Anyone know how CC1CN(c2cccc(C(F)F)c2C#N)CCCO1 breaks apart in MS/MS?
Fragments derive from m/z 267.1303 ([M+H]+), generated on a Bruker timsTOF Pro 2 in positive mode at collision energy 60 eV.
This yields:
107.030: 1.000; 114.036: 0.523; 115.055: 0.502; 130.066: 0.439; 132.025: 0.262; 134.041: 0.530; 141.048: 0.441; 142.060: 0.327; 168.069: 0.424; 169.076: 0.283 [C11H9N2+]; 173.052: 0.487
CCS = 156.6
